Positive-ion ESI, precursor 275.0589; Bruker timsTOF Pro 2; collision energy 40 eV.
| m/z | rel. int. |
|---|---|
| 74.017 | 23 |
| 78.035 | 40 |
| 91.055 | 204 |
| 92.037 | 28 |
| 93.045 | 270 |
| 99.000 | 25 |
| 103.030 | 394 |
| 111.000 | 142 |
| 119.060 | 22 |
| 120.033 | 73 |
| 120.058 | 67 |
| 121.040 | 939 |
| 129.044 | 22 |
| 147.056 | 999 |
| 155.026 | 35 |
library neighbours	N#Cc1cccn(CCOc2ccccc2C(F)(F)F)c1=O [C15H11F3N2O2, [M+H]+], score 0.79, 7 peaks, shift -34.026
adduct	[M+H]+
neutral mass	274.0509
candidate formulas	C9H14ClF3N2S (-0.8 ppm), C14H11ClN2O2 (+2.6 ppm), C10H17Cl2FO3 (-8.2 ppm); 45 CHNOPSFCl formulas within 10 ppm
formula	C14H11ClN2O2
groups	nitrile, benzene ring, pyridine, aryl chloride
smiles	N#Cc1cccn(CCOc2ccc(Cl)cc2)c1=O
name	1-[2-(4-chlorophenoxy)ethyl]-2-oxo-1,2-dihydropyridine-3-carbonitrile
